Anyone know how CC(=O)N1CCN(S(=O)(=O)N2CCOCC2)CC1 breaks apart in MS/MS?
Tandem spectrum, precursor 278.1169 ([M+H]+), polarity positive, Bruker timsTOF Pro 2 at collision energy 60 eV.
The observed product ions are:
68.0496:35 70.0657:18 83.0604:72 84.0681:15 85.0764:100 86.0603:14 88.0759:73 149.0373:12
Collision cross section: 159.7
